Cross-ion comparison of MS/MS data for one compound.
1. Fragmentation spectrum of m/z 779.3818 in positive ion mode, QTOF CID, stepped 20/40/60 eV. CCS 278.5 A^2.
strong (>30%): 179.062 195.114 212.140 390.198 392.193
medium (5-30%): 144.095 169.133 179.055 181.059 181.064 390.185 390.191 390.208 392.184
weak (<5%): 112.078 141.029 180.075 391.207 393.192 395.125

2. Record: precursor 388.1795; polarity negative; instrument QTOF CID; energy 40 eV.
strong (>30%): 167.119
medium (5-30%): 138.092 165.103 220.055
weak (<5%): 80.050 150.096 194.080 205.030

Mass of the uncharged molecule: 389.1873 from 779.3818 as [2M+H]+; 389.1868 from 388.1795 as [M-H]-.
- What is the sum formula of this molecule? C21H28ClN3O2
- Note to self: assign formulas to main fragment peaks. from the [M-H]- precursor, 220.055 C12H11ClNO-, 167.119 C9H15N2O-, 165.103 C9H13N2O-, 138.092 C8H12NO-
- Assigned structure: CC1CC1C(NC(=O)N1CCCCC1C1CNC(=O)C1)c1ccc(Cl)cc1
